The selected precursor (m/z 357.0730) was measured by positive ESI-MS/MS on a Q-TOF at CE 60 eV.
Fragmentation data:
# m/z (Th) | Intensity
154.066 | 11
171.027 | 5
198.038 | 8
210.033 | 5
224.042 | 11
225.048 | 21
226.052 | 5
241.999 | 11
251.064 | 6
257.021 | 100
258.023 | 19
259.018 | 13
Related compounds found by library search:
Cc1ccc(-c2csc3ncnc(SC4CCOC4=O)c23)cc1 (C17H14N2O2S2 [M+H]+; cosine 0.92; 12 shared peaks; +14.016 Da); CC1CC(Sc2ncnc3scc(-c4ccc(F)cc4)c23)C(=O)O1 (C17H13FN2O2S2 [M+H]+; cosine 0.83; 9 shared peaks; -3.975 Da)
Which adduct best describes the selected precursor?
[M+H]+
Mass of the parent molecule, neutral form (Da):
356.0653
Formula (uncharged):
C18H16N2O2S2
What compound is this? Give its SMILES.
Cc1ccc(-c2csc3ncnc(SC4CC(C)OC4=O)c23)cc1
Name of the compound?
5-methyl-3-{[5-(4-methylphenyl)thieno[2,3-d]pyrimidin-4-yl]sulfanyl}oxolan-2-one
